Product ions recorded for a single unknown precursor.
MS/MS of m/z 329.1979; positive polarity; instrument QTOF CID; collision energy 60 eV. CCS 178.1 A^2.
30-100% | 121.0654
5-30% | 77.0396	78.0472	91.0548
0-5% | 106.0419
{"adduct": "[M+H]+", "formula": "C18H24N4O2", "smiles": "COc1ccc(CN2CCCN(c3nc(C4CC4)no3)CC2)cc1"}
